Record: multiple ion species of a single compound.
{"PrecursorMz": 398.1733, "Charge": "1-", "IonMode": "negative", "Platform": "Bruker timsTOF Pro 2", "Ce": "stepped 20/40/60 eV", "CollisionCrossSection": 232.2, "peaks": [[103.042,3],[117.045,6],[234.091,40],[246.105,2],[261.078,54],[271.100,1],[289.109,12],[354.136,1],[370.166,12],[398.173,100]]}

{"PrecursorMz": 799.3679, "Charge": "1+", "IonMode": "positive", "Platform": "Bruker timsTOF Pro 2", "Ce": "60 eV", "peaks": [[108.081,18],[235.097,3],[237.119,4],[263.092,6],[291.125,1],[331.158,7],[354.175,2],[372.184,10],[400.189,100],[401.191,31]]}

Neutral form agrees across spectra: 399.1806 from 398.1733 as [M-H]-, 399.1803 from 799.3679 as [2M+H]+.
- State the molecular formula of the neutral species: C22H21N7O
- Key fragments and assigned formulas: from the [2M+H]+ precursor, 400.189 C22H22N7O+, 263.092 C15H11N4O+, 235.097 C14H11N4+
- Proposed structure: Cn1nnc2c1CC(C(=O)Nc1ccc(-c3nc(-c4ccccc4)n[nH]3)cc1)CC2
